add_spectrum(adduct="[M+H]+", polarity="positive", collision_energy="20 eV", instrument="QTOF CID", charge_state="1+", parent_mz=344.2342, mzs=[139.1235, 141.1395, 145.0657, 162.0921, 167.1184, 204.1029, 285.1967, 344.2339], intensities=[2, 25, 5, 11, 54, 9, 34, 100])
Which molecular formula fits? C20H29N3O2
Candidate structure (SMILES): CC(=O)NC(CC(=O)N1CC2CCCN2CC1C)c1ccc(C)cc1
